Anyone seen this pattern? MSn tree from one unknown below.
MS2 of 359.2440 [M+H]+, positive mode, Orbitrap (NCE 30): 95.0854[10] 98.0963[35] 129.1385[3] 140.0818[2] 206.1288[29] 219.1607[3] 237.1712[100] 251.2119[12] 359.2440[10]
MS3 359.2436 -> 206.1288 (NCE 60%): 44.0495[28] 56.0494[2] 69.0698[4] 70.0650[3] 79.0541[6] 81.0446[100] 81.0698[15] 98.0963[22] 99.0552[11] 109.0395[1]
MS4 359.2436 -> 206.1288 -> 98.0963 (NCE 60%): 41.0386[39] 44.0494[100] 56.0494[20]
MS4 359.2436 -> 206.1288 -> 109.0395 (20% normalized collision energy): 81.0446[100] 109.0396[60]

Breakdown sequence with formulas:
C20H31N4O2+ -(C9H15NO)-> C11H16N3O+ -(C5H4N2O)-> C6H12N+
C20H31N4O2+ -(C9H15NO)-> C11H16N3O+ -(C6H11N)-> C5H5N2O+
formula	C20H30N4O2
smiles	CN(C(=O)C1CC2(CCC2)C1)C1CCCN(C(=O)Cc2ccn[nH]2)CC1
